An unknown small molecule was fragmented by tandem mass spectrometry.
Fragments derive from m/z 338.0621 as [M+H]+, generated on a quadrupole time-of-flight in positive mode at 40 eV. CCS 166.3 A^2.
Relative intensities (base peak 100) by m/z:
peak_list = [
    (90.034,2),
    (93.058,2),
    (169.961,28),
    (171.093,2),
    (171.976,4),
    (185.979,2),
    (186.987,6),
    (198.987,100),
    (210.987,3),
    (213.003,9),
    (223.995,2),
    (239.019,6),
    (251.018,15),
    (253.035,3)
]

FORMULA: C13H16BrN5O
SMILES: n1cc(Br)c(C)cc1N1CCC(O)(Cn2ccnn2)C1
